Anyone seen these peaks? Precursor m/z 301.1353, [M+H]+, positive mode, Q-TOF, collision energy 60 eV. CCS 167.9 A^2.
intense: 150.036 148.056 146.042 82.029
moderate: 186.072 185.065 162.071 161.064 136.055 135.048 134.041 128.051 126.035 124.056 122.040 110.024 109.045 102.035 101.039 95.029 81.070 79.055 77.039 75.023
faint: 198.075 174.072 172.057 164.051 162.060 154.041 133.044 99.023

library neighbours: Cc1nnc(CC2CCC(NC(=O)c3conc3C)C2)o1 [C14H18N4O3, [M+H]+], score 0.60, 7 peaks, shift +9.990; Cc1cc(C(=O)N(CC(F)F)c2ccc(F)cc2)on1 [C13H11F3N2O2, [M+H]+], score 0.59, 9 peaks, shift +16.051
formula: C17H17FN2O2
fragments: 150.036 C8H5FNO+; 148.056 C9H7FN+; 82.029 C4H4NO+
rdbe: 10
smiles: Cc1cc(C(=O)N2CC3(CCCC3)c3c(F)cccc32)on1
